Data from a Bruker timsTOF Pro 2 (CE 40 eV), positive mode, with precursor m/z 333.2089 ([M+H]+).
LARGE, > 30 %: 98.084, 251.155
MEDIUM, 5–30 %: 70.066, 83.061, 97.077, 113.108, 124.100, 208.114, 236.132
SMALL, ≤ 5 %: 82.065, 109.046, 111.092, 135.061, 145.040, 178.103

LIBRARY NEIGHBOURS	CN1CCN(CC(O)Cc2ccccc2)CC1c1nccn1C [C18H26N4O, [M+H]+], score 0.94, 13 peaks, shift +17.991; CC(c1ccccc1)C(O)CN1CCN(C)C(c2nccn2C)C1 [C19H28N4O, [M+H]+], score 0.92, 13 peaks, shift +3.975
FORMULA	C18H25FN4O
PRECURSOR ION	C18H26FN4O+
FRAGMENTS	251.155 C14H20FN2O+; 98.084 C5H10N2+; 97.077 C5H9N2+; 83.061 C4H7N2+; 70.066 C4H8N+
GROUPS	alcohol, tertiary amine, benzene ring, piperazine, imidazole, aryl fluoride
SMILES	CN1CCN(CC(O)Cc2ccc(F)cc2)CC1c1nccn1C
